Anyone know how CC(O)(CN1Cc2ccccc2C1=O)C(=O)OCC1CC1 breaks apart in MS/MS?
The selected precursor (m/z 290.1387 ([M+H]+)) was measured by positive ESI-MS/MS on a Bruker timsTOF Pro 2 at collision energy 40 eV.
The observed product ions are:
91.0548:6[C7H7+] 119.0498:10[C8H7O+] 130.0661:11[C9H8N+] 132.0458:7[C8H6NO+] 134.0612:24[C8H8NO+] 146.0611:31[C9H8NO+] 147.0683:20[C9H9NO+] 148.0767:16[C9H10NO+] 172.0767:44[C11H10NO+] 190.0872:100[C11H12NO2+] 200.0716:8[C12H10NO2+]
Ion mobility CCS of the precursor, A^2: 163.5
